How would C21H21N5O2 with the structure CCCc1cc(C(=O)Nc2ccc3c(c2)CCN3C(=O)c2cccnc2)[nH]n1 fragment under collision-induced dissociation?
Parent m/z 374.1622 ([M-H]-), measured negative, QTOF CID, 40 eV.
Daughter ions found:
major (above 30% of base peak): 264.0785 [C15H10N3O2-], 109.0771 [C6H9N2-], 262.0991
moderate (5-30%): 267.1247 [C15H15N4O-], 185.0351 [C10H5N2O2-], 214.0993 [C12H12N3O-], 374.1636 [C21H20N5O2-], 157.0401 [C9H5N2O-], 268.1333, 262.0624 [C15H8N3O2-], 81.0457 [C4H5N2-], 156.0685
CCS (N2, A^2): 206.0
